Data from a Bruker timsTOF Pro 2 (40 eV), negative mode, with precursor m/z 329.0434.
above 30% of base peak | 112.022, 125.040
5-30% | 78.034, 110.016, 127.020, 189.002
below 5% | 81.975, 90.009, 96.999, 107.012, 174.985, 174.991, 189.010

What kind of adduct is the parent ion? [M-H]-. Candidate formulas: C10H20Cl2N4S2 (+0.1 ppm), C13H15FN2O3S2 (-0.4 ppm), C9H12ClN8O2P (-0.8 ppm); 106 CHNOPSFCl formulas within 10 ppm. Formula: C13H15FN2O3S2. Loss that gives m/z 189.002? C6H8N2S. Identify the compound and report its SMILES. COc1cc(S(=O)(=O)NCc2nc(C)c(C)s2)ccc1F. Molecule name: N-[(4,5-dimethyl-1,3-thiazol-2-yl)methyl]-4-fluoro-3-methoxybenzene-1-sulfonamide.
